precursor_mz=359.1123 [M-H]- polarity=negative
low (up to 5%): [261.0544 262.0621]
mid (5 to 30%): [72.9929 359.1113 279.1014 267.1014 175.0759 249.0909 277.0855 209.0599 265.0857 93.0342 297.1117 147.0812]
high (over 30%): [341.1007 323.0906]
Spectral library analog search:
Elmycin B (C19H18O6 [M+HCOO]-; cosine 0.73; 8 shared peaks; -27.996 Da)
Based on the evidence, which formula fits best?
C19H20O7
Substructures:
ketone; phenol; alcohol; benzene ring; epoxide
What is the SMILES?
CC1CC(=O)C2C(O)(C1)CC(O)C13OC21C(=O)c1cccc(O)c1C3O
Instrument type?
Orbitrap ID-X
Energy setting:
merged NCE 15/20/60
